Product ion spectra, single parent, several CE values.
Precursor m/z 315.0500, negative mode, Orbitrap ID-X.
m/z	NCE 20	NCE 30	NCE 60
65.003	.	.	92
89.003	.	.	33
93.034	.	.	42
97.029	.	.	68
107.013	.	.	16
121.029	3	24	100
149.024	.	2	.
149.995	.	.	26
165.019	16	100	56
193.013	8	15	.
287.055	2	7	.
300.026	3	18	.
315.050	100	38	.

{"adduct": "[M-H]-", "fragments": "300.026 C15H8O7-, 193.013 C9H5O5-, 165.019 C8H5O4-, 107.013 C6H3O2-, 93.034 C6H5O-, 89.003 C6HO-", "formula": "C16H12O7", "np_class": "Shikimates and Phenylpropanoids > Flavonoids", "smiles": "COc1cc(O)c2c(=O)c(O)c(-c3ccc(O)c(O)c3)oc2c1", "name": "Rhamnetin", "reported_from": "Vellozia streptophylla, Chromolaena odorata, Vitis vinifera, Rhamnus cathartica and others"}
